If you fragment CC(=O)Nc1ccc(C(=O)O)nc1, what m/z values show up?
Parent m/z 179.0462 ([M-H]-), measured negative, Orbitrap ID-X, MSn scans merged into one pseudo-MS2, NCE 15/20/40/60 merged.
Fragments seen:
(41.0030 2)
(41.9983 6)
(66.0347 4)
(93.0456 100)
(119.0249 2)
(135.0561 82)
(179.0459 12)
